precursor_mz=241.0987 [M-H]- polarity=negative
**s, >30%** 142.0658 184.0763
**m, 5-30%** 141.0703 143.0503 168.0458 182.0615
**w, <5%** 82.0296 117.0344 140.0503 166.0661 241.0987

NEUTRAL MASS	242.1055
FORMULA	C14H14N2O2
PRECURSOR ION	C14H13N2O2-
FRAGMENTS	184.0763 C12H10NO-, 182.0615 C12H8NO-, 168.0458 C11H6NO-, 166.0661 C12H8N-, 142.0658 C10H8N-
SMILES	c1ccccc1-c1cc(C(=O)NC)c(=O)[nH]c1C
INSTRUMENT	Bruker timsTOF Pro 2
COLLISION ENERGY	40 eV
